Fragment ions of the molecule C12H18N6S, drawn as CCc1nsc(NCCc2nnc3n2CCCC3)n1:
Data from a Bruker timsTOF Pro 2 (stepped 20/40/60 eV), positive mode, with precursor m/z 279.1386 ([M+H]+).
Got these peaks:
# DOMINANT (>30%)
150.1032 [C8H12N3+]
# INTERMEDIATE (5-30%)
108.0562 [C5H6N3+]	279.1383 [C12H19N6S+]	109.0636 [C5H7N3+]
# MINOR (<5%)
142.0440 [C5H8N3S+]
